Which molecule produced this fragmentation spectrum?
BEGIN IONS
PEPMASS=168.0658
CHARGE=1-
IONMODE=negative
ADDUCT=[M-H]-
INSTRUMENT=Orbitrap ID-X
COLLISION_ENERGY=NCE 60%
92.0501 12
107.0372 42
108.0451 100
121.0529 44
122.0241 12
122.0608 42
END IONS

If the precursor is [M-H]-, then M = 168.0658 + 1.0073 = 169.0731 Da.
Mass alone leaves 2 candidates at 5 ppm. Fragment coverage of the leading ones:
C6H13F2NS -3.6 ppm, 0%
C8H11NO3 -4.8 ppm, 100%
No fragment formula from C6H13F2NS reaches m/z 108.0451, yet C8H11NO3 explains it as C6H6NO-.
Fragment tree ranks C8H11NO3 first (-4.8 ppm, RDBE 4).
Peak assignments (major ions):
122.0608 C7H8NO-, loss of CH2O2
122.0241 C6H4NO2-, loss of C2H6O
121.0529 C7H7NO-, loss of CH3O2
108.0451 C6H6NO-, loss of C2H4O2
107.0372 C6H5NO-, loss of C2H5O2
92.0501 C6H6N-, loss of C2H4O3
Bond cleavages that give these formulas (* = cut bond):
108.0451 *c1cnc(C)c(O)c1*
107.0372 *c1cnc(C)c(O)c1*
NP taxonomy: Alkaloids / Nicotinic acid alkaloids / Pyridine alkaloids
Compound: pyridoxine. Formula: C8H11NO3. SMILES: Cc1ncc(CO)c(CO)c1O.
Alternative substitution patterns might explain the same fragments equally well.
